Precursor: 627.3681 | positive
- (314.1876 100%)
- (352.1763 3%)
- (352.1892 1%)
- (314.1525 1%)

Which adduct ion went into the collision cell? [2M+H]+. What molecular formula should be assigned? C18H23N3O2. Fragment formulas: 314.1876 C18H24N3O2+. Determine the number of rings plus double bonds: 9. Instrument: Bruker timsTOF Pro 2. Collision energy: 20 eV. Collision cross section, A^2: 238.5.
